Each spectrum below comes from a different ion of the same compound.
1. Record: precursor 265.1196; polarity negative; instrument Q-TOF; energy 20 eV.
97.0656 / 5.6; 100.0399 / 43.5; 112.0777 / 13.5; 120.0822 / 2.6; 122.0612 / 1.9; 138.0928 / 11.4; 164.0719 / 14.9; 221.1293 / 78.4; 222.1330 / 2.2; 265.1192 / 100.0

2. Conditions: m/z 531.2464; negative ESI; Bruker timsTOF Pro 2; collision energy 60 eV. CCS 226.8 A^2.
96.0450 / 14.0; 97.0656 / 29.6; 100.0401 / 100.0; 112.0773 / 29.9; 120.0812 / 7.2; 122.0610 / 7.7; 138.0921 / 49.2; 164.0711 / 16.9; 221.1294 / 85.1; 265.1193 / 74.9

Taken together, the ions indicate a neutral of 266.1269 from 265.1196 as [M-H]-; 266.1268 from 531.2464 as [2M-H]-.
Formula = C13H18N2O4
Fragments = from the [2M-H]- precursor, 265.1193 C13H17N2O4-, 221.1294 C12H17N2O2-, 138.0921 C8H12NO-, 112.0773 C6H10NO-, 100.0401 C4H6NO2-
Smiles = C(=O)(NC1(C(=O)O)CC1)C(C)Cc1c(C)noc1C
Name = 1-[3-(3,5-dimethyl-1,2-oxazol-4-yl)-2-methylpropanamido]cyclopropane-1-carboxylic acid
